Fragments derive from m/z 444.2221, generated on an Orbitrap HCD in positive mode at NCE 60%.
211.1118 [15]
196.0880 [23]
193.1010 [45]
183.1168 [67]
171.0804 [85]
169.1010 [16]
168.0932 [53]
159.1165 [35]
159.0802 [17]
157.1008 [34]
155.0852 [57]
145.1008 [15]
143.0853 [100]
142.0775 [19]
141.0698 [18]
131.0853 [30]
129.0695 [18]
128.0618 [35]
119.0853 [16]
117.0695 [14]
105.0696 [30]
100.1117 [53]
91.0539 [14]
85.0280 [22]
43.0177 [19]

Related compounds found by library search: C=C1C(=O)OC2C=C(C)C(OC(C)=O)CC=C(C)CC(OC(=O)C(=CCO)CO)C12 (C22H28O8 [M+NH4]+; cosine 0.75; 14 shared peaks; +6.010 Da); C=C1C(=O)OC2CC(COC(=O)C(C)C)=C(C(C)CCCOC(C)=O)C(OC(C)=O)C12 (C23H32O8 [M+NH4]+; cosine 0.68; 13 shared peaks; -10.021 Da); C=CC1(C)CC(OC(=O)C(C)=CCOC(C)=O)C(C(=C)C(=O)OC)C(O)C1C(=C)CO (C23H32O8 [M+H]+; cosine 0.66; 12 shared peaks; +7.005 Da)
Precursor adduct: [M+NH4]+
Neutral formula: C21H30O9
Interpreted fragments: 183.1168 C14H15+; 171.0804 C12H11O+; 168.0932 C13H12+; 155.0852 C12H11+; 143.0853 C11H11+
IHD? 7
Structural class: Prenol lipids / Terpene lactones
What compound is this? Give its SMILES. C=C1C(=O)OC2C1CCC(C)(O)C1CC(OC3OC(CO)C(O)C(O)C3O)C(=C)C21
Organisms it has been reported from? Ixeris repens, Taraxacum platycarpum, Taraxacum officinale and others
